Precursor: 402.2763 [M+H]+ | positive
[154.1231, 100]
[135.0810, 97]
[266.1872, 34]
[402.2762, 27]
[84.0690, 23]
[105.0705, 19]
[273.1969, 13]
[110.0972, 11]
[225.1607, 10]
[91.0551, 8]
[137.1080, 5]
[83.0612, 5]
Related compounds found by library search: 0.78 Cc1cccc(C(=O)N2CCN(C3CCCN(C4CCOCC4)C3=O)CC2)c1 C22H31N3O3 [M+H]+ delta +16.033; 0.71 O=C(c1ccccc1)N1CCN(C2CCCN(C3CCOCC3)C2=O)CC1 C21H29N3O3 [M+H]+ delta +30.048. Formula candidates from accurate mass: C18H38F3N3OS (+0.6 ppm), C22H40ClNO3 (-1.6 ppm), C23H35N3O3 (+2.9 ppm), C12H35N9O6 (-5.0 ppm); 31 CHNOPSFCl formulas within 10 ppm. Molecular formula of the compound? C23H35N3O3. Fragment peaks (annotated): 266.1872 C14H24N3O2+; 154.1231 C9H16NO+; 135.0810 C9H11O+. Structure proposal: COCc1ccc(CN2CCN(C3CCCN(C4CCOCC4)C3=O)CC2)cc1. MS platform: Bruker timsTOF Pro 2. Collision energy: 40 eV. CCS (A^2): 197.9.
